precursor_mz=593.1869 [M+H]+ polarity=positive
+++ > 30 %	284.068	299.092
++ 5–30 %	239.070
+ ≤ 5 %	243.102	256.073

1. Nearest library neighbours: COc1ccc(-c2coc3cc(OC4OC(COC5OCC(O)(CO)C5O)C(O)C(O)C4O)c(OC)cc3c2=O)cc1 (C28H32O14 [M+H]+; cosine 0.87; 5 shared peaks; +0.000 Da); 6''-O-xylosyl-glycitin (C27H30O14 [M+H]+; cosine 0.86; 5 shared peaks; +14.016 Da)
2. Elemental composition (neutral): C28H32O14
3. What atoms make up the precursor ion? C28H33O14+
4. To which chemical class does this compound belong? Isoflavonoid O-glycosides
5. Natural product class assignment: Shikimates and Phenylpropanoids / Isoflavonoids / Isoflavones
6. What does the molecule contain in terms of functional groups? alcohol; methoxy; glycoside; benzene ring
7. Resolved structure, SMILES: COc1ccc(-c2coc3c(OC)c(OC4OC(COC5OCC(O)(CO)C5O)C(O)C(O)C4O)ccc3c2=O)cc1
8. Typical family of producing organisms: Rutaceae
9. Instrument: Orbitrap ID-X
10. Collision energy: 60% (normalized)
